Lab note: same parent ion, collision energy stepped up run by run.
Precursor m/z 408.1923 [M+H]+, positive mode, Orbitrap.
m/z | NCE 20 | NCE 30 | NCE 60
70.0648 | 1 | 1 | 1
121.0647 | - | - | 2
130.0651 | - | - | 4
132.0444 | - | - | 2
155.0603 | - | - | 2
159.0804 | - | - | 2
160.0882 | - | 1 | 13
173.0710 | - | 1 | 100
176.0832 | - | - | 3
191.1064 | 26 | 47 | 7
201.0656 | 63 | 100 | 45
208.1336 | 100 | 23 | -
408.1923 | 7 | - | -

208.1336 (C12H18NO2+) is most intense at low collision energy but is overtaken by 173.0710 (C10H9N2O+) at high collision energy.
1. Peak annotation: 208.1336 C12H18NO2+; 201.0656 C11H9N2O2+; 191.1064 C12H15O2+; 173.0710 C10H9N2O+; 160.0882 C11H12O+
2. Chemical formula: C23H25N3O4
3. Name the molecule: 2-{3-[2-(3,4-dimethoxyphenyl)pyrrolidin-1-yl]-3-oxopropyl}-3,4-dihydroquinazolin-4-one
4. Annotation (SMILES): COc1ccc(C2CCCN2C(=O)CCc2nc(=O)c3ccccc3[nH]2)cc1OC
